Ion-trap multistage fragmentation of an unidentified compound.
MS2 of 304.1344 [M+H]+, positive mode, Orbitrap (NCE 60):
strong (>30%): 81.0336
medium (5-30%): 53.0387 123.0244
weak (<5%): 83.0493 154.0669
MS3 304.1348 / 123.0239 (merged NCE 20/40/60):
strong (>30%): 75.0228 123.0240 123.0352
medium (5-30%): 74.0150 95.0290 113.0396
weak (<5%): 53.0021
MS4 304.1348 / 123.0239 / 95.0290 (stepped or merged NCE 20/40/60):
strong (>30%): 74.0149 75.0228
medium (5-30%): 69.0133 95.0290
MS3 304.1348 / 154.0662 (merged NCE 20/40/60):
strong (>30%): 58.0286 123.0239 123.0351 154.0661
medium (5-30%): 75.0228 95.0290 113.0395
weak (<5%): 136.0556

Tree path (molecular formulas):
C17H19FNO3+, minus C10H15NO2 gives C7H4FO+, minus CO gives C6H4F+
C17H19FNO3+, minus C9H10O2 gives C8H9FNO+
- What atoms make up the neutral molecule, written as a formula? C17H18FNO3
- Suggested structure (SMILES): O=C(c1ccccc1F)N(Cc1ccco1)C1CCOCC1
